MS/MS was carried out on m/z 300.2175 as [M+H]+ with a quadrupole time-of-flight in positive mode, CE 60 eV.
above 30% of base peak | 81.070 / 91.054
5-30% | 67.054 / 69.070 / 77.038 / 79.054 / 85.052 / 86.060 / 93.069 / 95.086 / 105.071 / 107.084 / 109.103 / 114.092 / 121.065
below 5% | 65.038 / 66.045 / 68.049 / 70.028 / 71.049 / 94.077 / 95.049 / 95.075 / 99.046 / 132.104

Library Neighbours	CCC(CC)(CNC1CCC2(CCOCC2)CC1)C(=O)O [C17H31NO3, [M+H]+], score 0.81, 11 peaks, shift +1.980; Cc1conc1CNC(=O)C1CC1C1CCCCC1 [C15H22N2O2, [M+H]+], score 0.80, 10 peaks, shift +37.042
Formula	C16H29NO4
Fragments	91.054 C7H7+; 81.070 C6H9+; 79.054 C6H7+
Smiles	C1(C(C)C)CC(CC(=O)N2CCOC(C(C)O)C2)CCO1
